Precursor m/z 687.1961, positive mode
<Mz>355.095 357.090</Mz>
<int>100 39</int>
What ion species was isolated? [2M+Na]+. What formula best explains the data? C16H17ClN4O2. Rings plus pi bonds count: 10. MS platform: Bruker timsTOF Pro 2. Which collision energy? 40 eV. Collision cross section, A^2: 259.9.
